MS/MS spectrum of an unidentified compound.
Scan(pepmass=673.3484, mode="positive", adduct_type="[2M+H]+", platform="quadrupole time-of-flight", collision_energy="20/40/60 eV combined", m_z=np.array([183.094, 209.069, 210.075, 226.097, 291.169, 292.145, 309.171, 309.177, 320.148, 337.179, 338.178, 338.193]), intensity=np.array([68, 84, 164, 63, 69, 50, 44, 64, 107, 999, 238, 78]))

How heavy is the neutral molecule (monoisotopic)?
336.1699
Main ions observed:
337.179 C18H21N6O+; 320.148 C18H18N5O+
Give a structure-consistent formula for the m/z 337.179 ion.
C18H21N6O+
Provide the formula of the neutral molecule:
C18H20N6O
SMILES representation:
Cc1c(C(=O)N2CCCC2CN)nnn1-c1cccc2ncccc12
